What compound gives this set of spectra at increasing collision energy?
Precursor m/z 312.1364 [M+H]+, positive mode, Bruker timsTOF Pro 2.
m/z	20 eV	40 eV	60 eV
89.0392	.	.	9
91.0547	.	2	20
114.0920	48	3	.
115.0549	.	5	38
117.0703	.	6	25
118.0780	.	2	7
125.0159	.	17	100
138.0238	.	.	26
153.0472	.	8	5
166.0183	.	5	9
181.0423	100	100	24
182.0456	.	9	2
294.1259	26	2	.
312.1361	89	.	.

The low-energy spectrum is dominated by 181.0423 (C10H10ClO+), the high-energy spectrum by 125.0159 (C7H6Cl+).
From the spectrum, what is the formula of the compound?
C16H22ClNO3
Give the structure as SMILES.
COC1CC(CO)N(C(=O)c2ccc(C(C)C)c(Cl)c2)C1
